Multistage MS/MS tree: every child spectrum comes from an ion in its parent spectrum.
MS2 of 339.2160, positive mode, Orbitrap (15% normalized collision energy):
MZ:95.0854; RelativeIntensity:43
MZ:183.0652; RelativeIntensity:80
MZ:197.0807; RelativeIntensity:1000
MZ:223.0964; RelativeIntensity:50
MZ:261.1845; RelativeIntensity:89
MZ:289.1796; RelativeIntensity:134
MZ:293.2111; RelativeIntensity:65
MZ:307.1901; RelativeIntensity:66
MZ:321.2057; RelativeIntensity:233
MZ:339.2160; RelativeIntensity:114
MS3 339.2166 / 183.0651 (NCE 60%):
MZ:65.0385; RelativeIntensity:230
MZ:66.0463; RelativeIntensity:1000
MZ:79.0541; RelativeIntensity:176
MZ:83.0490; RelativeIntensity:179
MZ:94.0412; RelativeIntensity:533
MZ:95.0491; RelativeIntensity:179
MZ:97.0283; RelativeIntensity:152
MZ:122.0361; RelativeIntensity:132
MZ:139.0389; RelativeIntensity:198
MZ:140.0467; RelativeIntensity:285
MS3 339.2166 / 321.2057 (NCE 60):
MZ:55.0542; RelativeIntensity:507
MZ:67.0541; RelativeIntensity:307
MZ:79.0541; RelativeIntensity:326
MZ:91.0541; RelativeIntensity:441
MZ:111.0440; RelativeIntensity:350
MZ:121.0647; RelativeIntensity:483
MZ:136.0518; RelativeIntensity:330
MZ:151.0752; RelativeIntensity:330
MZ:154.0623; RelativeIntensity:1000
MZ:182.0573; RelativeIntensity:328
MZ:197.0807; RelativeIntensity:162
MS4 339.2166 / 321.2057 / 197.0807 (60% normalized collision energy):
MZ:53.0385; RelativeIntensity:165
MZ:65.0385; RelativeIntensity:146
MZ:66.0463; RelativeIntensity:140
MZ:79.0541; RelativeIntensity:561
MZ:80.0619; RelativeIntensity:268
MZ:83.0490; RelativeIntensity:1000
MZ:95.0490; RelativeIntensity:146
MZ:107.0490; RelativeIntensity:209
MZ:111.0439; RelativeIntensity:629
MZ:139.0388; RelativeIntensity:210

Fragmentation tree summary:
C19H31O5+, minus C10H20O gives C9H11O4+
C19H31O5+, minus H2O gives C19H29O4+, minus C9H16 gives C10H13O4+
- In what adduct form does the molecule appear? [M+H]+
- Elemental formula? C19H30O5
- Assigned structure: COC1=C(OC)C(=O)C(CCCCCCCCCCO)=C(C)C1=O
- Substance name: idebenone
